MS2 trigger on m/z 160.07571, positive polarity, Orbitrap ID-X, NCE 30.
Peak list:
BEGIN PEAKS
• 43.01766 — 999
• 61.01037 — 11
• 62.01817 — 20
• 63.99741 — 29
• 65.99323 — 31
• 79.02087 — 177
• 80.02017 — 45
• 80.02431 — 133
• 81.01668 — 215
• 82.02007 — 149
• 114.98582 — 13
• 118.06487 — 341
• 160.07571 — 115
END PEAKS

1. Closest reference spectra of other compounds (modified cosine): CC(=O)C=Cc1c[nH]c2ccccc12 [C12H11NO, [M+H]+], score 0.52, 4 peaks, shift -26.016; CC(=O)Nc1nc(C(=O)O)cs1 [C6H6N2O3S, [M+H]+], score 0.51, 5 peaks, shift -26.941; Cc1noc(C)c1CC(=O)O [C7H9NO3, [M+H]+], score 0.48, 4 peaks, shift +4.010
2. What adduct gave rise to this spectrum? [M+H]+
3. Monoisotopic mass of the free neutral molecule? 159.0684
4. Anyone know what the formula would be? C10H9NO
5. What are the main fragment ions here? 118.06487 C8H8N+; 43.01766 C2H3O+
6. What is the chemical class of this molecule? Indoles and derivatives
7. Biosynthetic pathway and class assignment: Alkaloids; Tryptophan alkaloids; Simple indole alkaloids
8. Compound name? 3-Acetylindole
9. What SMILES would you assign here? CC(=O)c1c[nH]c2ccccc12
10. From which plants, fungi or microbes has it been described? Strychnos cathayensis
